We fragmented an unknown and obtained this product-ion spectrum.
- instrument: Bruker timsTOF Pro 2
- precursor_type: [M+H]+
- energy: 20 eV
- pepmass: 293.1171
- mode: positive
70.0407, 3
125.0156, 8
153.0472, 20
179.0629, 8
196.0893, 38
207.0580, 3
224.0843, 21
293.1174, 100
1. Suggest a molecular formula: C14H17ClN4O
2. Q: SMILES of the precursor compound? CC(Cc1ccc(Cl)cc1)NC(=O)C(C)n1cncn1
